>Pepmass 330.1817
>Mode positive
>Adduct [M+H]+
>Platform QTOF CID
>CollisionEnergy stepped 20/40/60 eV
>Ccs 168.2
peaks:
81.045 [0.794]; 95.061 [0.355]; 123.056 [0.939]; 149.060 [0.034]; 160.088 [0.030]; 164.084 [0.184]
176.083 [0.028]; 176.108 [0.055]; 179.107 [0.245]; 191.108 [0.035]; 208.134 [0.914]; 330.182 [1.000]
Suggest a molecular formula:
C18H23N3O3
Candidate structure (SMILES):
COc1cc2c(cc1OC)CCN(C(=O)CCc1c[nH]cn1)CC2
